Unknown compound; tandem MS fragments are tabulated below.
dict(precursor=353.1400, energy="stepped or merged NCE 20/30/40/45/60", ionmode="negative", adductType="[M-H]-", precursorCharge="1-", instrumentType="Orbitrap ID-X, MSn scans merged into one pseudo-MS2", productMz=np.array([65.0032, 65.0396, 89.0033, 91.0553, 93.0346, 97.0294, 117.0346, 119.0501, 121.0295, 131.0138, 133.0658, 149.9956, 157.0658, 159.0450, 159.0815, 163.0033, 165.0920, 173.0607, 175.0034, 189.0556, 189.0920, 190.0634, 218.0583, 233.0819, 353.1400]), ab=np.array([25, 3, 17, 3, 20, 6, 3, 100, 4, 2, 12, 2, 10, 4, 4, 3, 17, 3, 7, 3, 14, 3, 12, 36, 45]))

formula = C21H22O5
smiles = COc1cc(O)c(CC=C(C)C)c2c1C(=O)CC(c1ccc(O)cc1)O2
name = Isoxanthohumol(Sophora)
